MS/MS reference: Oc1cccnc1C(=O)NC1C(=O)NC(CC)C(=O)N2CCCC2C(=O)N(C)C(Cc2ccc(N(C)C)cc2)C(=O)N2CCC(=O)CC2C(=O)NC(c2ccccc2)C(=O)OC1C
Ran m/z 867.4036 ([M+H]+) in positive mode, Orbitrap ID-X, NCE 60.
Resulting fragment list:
|mass|RelativeIntensity|Annotation|
|:-:|:-:|:-:|
|70.0650|13|C4H8N+|
|91.0540|9|C7H7+|
|98.0599|6||
|106.0650|14||
|112.0391|7||
|118.0650|9|C8H8N+|
|119.0728|4|C8H9N+|
|126.0548|3||
|133.0885|3|C9H11N+|
|134.0962|100|C9H12N+|
|140.0341|11||
|148.1120|5||
|149.0709|3||
|177.0659|71||
|195.0764|5||
|205.0609|41||
